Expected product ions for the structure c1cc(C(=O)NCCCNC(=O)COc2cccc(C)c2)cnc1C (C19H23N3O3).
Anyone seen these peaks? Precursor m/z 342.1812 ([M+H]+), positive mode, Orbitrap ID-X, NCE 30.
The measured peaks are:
92.050|3 "C6H6N+";
98.084|7 "C5H10N2+";
99.068|2 "C5H9NO+";
120.044|100 "C7H6NO+";
121.065|4 "C8H9O+";
163.087|4 "C9H11N2O+";
177.102|48 "C10H13N2O+";
205.134|55 "C12H17N2O+";
206.118|43 "C12H16NO2+";
342.181|39 "C19H24N3O3+"
